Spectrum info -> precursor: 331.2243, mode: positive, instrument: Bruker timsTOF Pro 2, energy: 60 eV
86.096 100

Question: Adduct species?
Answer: [M+H]+
Question: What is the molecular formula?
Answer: C17H26N6O
Question: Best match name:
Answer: 2-(diethylamino)-1-(4-{2-methylpyrazolo[1,5-a]pyrazin-4-yl}piperazin-1-yl)ethan-1-one
Question: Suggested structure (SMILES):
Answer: CCN(CC)CC(=O)N1CCN(c2nccn3nc(C)cc23)CC1
